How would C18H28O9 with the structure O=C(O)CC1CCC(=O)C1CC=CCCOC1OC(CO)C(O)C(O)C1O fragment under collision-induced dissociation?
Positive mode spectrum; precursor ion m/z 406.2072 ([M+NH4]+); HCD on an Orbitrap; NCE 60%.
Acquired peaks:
67.054 332 C5H7+
71.049 213 C4H7O+
79.054 344 C6H7+
85.028 450 C4H5O2+
85.065 701 C5H9O+
91.054 241 C7H7+
93.070 355 C7H9+
105.070 301 C8H9+
107.085 469 C8H11+
119.085 237 C9H11+
121.065 182 C8H9O+
121.101 312 C9H13+
131.085 999 C10H11+
145.101 415 C11H13+
149.096 838 C10H13O+
163.112 225 C11H15O+
